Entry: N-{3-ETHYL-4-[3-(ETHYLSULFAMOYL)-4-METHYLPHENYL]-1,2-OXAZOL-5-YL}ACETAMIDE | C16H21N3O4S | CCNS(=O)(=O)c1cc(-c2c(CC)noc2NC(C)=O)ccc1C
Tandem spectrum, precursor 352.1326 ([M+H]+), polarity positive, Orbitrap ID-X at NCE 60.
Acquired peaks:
strong (>30%): 143.073 144.081 156.081 157.089 158.096 184.076
medium (5-30%): 91.054 128.049 129.070 132.081 146.060 159.104 160.112 170.060 185.084 186.091
